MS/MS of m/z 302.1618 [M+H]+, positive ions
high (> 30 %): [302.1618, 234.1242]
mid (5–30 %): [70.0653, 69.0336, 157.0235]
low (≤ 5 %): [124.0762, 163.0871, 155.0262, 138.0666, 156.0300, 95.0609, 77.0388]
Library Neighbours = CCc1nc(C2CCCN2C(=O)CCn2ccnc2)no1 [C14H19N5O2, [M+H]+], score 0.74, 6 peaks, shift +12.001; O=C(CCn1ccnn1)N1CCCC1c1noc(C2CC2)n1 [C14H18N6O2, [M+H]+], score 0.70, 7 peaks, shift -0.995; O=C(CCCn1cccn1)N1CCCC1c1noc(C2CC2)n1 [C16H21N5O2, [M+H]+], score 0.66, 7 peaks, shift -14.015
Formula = C15H19N5O2
Precursor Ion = C15H20N5O2+
Fragments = 234.1242 C12H16N3O2+; 70.0653 C4H8N+; 69.0336 C4H5O+
Groups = amide; pyrrolidine; imidazole
Smiles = O=C(CCn1ccnc1)N1CCCC1c1noc(C2CC2)n1
Name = 1-[2-(5-cyclopropyl-1,2,4-oxadiazol-3-yl)pyrrolidin-1-yl]-3-(1H-imidazol-1-yl)propan-1-one
Instrument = Bruker timsTOF Pro 2
Collision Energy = 20/40/60 eV combined
Ccs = 172.5
